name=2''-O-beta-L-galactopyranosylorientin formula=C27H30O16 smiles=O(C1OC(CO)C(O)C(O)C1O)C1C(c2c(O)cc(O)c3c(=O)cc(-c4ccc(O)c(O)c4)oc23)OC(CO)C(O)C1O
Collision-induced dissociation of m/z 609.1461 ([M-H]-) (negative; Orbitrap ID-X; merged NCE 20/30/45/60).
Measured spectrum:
59.0134 <6> 133.0293 <5> 175.0032 <3> 284.0327 <5> 285.0405 <7> 297.0404 <16> 298.0483 <9> 299.0561 <15> 309.0404 <100> 311.0562 <3> 327.0505 <57> 339.0512 <5> 357.0608 <35> 429.0819 <23> 489.1030 <4> 609.1460 <12>
